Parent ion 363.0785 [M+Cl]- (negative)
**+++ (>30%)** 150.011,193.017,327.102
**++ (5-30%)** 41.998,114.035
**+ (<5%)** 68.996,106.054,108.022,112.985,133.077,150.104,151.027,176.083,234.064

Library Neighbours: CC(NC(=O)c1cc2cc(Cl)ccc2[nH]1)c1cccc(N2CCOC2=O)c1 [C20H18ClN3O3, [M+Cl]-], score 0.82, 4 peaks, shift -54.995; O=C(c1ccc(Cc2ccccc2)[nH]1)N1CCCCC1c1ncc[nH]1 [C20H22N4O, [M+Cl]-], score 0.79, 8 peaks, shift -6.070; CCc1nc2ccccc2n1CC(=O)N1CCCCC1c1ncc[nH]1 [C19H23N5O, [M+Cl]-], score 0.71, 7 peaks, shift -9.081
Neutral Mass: 328.1091
Candidate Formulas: C17H17ClN4O (0.0 ppm), C12H22F2N2O2S2 (+0.1 ppm), C14H26ClFOS2 (-2.0 ppm), C14H17F5O3 (-2.1 ppm), C9H15F3N6O4 (-4.8 ppm); 34 CHNOPSFCl formulas within 5 ppm
Formula: C17H17ClN4O
Precursor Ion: C17H17Cl2N4O-
Fragments: 327.102 C17H16ClN4O-, 193.017 C9H6ClN2O-, 176.083 C9H10N3O-, 150.011 C8H5ClN-, 114.035 C8H4N-, 41.998 CNO-
Neutral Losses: ClH (hydrogen chloride) to 327.102
Diagnostic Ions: 41.998 = cyanate
Smiles: N1(C(=O)c2cc3cc(Cl)ccc3[nH]2)CCCCC1c1ncc[nH]1
Name: 5-chloro-2-[2-(1H-imidazol-2-yl)piperidine-1-carbonyl]-1H-indole
Instrument: Orbitrap ID-X, MSn scans merged into one pseudo-MS2
Collision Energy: NCE 15/20/40/60 merged
